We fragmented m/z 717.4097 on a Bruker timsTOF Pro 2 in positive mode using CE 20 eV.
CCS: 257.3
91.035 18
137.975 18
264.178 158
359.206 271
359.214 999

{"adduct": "[2M+H]+", "formula": "C19H26N4O3", "smiles": "COC1CC(COc2cccnc2)N(C(=O)CCc2c(C)n[nH]c2C)C1"}
